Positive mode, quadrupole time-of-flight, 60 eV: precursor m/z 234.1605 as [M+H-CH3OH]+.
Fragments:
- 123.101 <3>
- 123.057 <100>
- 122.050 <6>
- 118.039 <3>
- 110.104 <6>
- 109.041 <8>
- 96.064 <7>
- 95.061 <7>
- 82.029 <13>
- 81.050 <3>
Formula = C14H23N3O2
Groups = amide; methoxy; pyrazole; long alkyl chain
Smiles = Cn1cc(C(=O)N2CCCCCCC2)c(COC)n1
